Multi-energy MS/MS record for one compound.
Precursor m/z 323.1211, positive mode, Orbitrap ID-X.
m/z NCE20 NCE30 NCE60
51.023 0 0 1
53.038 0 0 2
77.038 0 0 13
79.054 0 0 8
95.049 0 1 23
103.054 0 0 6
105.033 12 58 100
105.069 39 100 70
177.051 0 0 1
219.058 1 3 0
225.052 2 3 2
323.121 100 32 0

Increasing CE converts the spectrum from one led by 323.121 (C19H19N2OS+) to one led by 105.033 (C7H5O+).
{"adduct": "[M+H]+", "fragments": "105.069 C8H9+, 105.033 C7H5O+, 77.038 C6H5+", "formula": "C19H18N2OS", "smiles": "c1(C)csc(=NC(=O)c2ccccc2)n1CCc1ccccc1"}
